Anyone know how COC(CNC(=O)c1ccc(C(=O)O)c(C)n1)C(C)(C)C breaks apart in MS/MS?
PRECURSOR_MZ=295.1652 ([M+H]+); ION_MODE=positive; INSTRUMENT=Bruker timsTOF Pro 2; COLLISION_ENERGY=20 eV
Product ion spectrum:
Ion m/z:
83.086 136.040 164.035 181.061 193.061 207.077 263.140 295.166
Relative:
2 5 12 21 100 12 12 6
ion:
[C6H11+] [C7H6NO2+] [C8H6NO3+] [C8H9N2O3+] [C9H9N2O3+] [C10H11N2O3+] [C14H19N2O3+] [C15H23N2O4+]
Collision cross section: 173.3
